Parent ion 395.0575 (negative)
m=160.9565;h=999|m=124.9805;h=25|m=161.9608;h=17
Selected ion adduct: [M-H]-. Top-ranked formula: C18H18Cl2N2O4. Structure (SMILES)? CC(C)(CCC(=O)O)NC(=O)c1ccc(Oc2cccc(Cl)c2Cl)nc1. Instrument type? Bruker timsTOF Pro 2. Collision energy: 60 eV. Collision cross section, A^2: 201.4.
